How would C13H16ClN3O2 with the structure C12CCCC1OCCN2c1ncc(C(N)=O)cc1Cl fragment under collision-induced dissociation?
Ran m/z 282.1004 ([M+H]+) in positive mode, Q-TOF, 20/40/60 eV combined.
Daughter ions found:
111.9957 77 C5H3ClN+
118.0537 45
153.0222 374 C7H6ClN2+
155.0378 50 C7H8ClN2+
172.0282 54 C6H7ClN3O+
181.0170 70 C8H6ClN2O+
198.0441 999 C8H9ClN3O+
282.1019 981 C13H17ClN3O2+
Collision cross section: 162.3
